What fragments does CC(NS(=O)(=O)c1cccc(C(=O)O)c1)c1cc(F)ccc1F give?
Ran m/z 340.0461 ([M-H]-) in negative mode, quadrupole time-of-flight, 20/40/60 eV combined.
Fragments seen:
79.9809 13 H2NO2S-
93.0145 29 C6H2F-
113.0211 91 C6H3F2-
156.0126 48 C6H6NO2S-
182.0287 17
220.0255 35 C8H8F2NO2S-
296.0568 100 C14H12F2NO2S-
340.0466 76 C15H12F2NO4S-
